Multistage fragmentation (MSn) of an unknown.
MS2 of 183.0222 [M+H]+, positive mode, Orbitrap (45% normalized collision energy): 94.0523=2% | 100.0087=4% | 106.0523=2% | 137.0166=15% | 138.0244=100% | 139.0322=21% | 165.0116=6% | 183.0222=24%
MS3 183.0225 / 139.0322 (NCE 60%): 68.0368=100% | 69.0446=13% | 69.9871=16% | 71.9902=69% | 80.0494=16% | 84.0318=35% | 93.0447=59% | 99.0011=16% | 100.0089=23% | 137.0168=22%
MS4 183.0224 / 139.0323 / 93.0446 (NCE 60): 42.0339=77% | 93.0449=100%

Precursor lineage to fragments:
C7H7N2O2S+, minus CO2 gives C6H7N2S+, minus CH2S gives C5H5N2+
- Neutral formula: C7H6N2O2S
- What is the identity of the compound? 2-{imidazo[2,1-b][1,3]thiazol-3-yl}acetic acid
- Proposed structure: O=C(O)Cc1csc2nccn12
